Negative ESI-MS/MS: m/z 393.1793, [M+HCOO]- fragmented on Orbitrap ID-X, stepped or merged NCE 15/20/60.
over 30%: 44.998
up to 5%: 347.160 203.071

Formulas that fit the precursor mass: C18H20N8 (0.0 ppm), C10H24N10O2S (+1.9 ppm), C11H26F2N4O6 (-2.7 ppm), C9H26ClFN8O3 (+3.0 ppm); 16 CHNOPSFCl formulas within 5 ppm
Molecular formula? C18H20N8
Sum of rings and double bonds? 13
Assigned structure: c1cn(-c2cc(N3CCN(c4cc(C5CC5)ncn4)CC3)ncn2)cn1
